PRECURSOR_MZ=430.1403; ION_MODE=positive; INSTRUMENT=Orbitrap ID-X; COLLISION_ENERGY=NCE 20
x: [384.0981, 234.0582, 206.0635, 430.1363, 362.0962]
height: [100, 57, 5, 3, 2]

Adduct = [M+H]+
Candidate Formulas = C19H22F3N3O3S (-0.9 ppm), C24H19N3O5 (+1.3 ppm), C12H22F3N9OS2 (-2.5 ppm), C22H24NO6P (-2.6 ppm), C14H26ClFN5O5P (-3.2 ppm); 100 CHNOPSFCl formulas within 5 ppm
Formula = C19H22F3N3O3S
Precursor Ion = C19H23F3N3O3S+
Fragments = 384.0981 C17H17F3N3O2S+; 234.0582 C12H12NO2S+; 206.0635 C11H12NOS+
Neutral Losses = C2H6O (ethanol) to 384.0981
Smiles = CCOC(=O)c1c(NC(=O)Cn2nc(C(F)(F)F)cc2C)sc2c1CCC(C)C2
